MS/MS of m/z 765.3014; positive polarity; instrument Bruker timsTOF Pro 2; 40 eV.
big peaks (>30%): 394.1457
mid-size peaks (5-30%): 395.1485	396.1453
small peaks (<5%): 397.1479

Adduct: [2M+Na]+
Formula: C21H25NO3S
Rdbe: 10
